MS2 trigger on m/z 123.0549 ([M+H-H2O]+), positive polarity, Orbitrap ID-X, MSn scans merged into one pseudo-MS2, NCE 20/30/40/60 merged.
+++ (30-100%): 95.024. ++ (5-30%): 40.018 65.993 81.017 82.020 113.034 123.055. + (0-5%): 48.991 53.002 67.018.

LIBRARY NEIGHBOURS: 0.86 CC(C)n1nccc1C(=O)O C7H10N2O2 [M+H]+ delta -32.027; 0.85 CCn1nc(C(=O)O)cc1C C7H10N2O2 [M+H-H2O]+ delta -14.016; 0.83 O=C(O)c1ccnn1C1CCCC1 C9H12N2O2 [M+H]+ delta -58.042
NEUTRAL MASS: 140.0586
FORMULA: C6H8N2O2
FRAGMENTS: 95.024 C4H3N2O+
SMILES: CCn1ccc(C(=O)O)n1
